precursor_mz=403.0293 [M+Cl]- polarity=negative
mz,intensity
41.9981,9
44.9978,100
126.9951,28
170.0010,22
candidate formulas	C16H17ClN2O4S (+0.4 ppm), C16H23Cl2FS2 (-0.9 ppm), C12H15F3N4O2S2 (+2.8 ppm), C14H16N4O4S2 (-3.8 ppm), C17H9F5N2O2 (+4.0 ppm); 85 CHNOPSFCl formulas within 5 ppm
formula	C16H17ClN2O4S
instrument	Orbitrap ID-X
collision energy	NCE 60
